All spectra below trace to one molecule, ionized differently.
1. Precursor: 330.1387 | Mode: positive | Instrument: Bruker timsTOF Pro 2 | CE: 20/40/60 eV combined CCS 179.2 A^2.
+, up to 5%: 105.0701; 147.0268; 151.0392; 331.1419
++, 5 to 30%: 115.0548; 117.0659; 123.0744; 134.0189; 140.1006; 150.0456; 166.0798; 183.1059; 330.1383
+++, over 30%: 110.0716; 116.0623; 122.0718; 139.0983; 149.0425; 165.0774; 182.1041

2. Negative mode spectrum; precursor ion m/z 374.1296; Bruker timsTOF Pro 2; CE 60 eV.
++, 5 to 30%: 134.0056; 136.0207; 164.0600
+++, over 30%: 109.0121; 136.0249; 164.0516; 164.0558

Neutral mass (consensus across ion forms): 329.1314 from 330.1387 as [M+H]+, 329.1314 from 374.1296 as [M+HCOO]-
1. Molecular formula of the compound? C16H19N5OS
2. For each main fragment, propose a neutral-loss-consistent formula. from the [M+HCOO]- precursor, 164.0558 C9H10NS-; 136.0249 C4H2N5O-; 134.0056 C7H4NS-; 109.0121 C6H5S-
3. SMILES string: O=C(NCc1nnc2n1CCC2)NC1CCSc2ccccc21
